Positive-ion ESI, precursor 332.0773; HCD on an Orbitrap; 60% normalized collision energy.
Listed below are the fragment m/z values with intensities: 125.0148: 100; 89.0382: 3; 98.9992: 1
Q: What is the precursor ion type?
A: [M+H]+
Q: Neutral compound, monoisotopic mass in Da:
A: 331.0699
Q: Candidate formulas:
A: C14H13ClF3N3O (+0.3 ppm), C12H10ClN9O (+1.0 ppm), C8H14F5NO7 (+3.0 ppm), C12H12F3N5OS (-4.4 ppm); 37 CHNOPSFCl formulas within 5 ppm
Q: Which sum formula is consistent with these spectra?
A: C14H13ClF3N3O
Q: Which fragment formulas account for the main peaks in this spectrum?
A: 89.0382 C7H5+
Q: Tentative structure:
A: Cc1nn(Cc2ccccc2Cl)c(C)c1NC(=O)C(F)(F)F
